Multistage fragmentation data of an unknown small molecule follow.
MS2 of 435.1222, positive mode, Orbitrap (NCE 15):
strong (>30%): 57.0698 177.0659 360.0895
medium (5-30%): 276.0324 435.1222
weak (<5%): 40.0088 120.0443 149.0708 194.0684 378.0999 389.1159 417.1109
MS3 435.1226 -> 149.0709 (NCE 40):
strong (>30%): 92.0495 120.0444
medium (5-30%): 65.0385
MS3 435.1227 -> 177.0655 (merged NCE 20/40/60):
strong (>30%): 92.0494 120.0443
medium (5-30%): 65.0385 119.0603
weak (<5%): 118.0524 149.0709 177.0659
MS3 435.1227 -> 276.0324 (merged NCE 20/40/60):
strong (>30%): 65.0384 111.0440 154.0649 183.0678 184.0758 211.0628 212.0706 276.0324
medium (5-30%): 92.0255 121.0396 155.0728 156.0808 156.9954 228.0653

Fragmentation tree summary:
C20H23N2O7S+ -(C12H14O6S)-> C8H9N2O+
C20H23N2O7S+ -(C11H14O5S)-> C9H9N2O2+
C20H23N2O7S+ -(C7H13NO3)-> C13H10NO4S+
{"adduct": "[M+H]+", "formula": "C20H22N2O7S", "name": "Sivelestat", "smiles": "CC(C)(C)C(=O)Oc1ccc(S(=O)(=O)Nc2ccccc2C(=O)NCC(=O)O)cc1"}
